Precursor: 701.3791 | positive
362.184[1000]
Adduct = [2M+Na]+
Formula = C20H25N3O2
Fragments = 362.184 C20H25N3NaO2+
Instrument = Bruker timsTOF Pro 2
Collision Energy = 20 eV
Ccs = 252.1
